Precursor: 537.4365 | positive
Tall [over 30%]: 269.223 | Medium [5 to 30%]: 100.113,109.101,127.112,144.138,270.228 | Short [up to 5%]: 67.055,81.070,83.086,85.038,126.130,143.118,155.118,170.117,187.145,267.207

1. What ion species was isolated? [2M+H]+
2. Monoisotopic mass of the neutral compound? 268.2151
3. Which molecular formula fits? C15H28N2O2
4. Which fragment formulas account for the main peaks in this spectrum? 269.223 C15H29N2O2+; 144.138 C8H18NO+; 109.101 C8H13+
5. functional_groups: urea
6. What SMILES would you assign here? CCC1(CNC(=O)NCC2CCOC2C(C)C)CC1
7. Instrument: Bruker timsTOF Pro 2
8. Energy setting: 20/40/60 eV combined
9. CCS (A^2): 244.4
